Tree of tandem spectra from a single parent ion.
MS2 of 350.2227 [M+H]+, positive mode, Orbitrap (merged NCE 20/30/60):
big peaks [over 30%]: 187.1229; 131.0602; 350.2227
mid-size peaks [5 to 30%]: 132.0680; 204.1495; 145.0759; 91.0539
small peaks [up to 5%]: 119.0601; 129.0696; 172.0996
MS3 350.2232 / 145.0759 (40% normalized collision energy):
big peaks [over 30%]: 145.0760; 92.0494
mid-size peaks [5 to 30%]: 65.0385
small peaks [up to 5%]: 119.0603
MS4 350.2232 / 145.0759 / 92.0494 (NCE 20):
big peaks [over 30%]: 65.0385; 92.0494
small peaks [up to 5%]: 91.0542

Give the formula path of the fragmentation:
C22H28N3O+, minus C13H19NO gives C9H9N2+, minus C3H3N gives C6H6N+
formula	C22H27N3O
smiles	CC(C)CC(NC(=O)CCCc1ccccc1)c1nc2ccccc2[nH]1
